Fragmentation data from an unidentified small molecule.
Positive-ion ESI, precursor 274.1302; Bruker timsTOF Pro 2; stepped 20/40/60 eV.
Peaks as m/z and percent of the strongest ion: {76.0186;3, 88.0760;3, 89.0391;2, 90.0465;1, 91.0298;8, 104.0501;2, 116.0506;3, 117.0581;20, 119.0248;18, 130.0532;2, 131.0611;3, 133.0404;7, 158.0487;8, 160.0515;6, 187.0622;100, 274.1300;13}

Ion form [M+H]+; neutral M computed as 274.1302 - 1.0073 = 273.1229.
The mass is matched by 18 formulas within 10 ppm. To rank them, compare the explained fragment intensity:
C13H15N5O2 +1.3 ppm, 100%
C8H16ClN9 +4.4 ppm, 94%
C8H15F4N5O +6.0 ppm, 67%
Since C13H15N5O2 explains more fragment intensity than any rival, it was chosen (+1.3 ppm, RDBE 9).
Which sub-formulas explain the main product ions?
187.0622 C9H7N4O+, loss of morpholine (C4H9NO)
160.0515 C8H6N3O+, loss of C5H10N2O
133.0404 C7H5N2O+, loss of C6H11N3O
119.0248 C6H3N2O+, loss of C7H13N3O
91.0298 C5H3N2+, loss of C8H13N3O2
Taken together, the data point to N-[6-(1H-pyrazol-1-yl)pyridin-3-yl]morpholine-4-carboxamide (C13H15N5O2; c1cc(NC(=O)N2CCOCC2)cnc1-n1cccn1).
